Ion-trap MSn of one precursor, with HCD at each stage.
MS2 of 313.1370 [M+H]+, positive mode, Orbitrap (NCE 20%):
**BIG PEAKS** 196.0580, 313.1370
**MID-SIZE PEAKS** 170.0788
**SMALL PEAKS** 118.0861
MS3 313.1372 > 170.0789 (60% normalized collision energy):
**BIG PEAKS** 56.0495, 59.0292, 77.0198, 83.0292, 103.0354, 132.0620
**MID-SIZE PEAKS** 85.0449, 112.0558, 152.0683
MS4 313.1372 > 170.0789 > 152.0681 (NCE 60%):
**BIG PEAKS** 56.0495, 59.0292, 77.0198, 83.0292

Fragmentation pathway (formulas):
C12H20F3N2O4+ -(C6H9NO3)-> C6H11F3NO+ -(H2O)-> C6H9F3N+
Formula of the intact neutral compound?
C12H19F3N2O4
Resolved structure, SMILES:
O=C(NCC1COCCO1)N1CCC(O)(C(F)(F)F)CC1
